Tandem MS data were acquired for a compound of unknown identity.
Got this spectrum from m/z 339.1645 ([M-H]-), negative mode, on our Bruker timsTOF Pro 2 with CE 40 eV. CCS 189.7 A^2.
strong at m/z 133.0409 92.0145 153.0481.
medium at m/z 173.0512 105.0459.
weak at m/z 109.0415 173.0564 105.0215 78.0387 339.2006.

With [M-H]- as the ion type, we get M = 339.1645 + 1.0073 = 340.1718.
My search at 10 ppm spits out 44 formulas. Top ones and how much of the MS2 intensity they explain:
C9H22F2N10S 0.0 ppm, 99%
C16H22F2N4O2 +2.0 ppm, 99%
C16H25FN4OS -4.5 ppm, 100%
Fragment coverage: C16H22F2N4O2 equals C16H25FN4OS. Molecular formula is C16H22F2N4O2 (+2.0 ppm, RDBE 7).
Which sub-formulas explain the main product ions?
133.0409 C7H5N2O-, loss of C9H16F2N2O
105.0459 C6H5N2-, loss of C10H16F2N2O2
92.0145 C5H2NO-, loss of C11H19F2N3O
Fragment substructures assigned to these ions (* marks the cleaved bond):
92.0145 *Oc1cccc(*)n1
Conclusion: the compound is O=C(Nc1cccc(OCC(F)F)n1)NC1CCN(C2CC2)CC1, formula C16H22F2N4O2.
Be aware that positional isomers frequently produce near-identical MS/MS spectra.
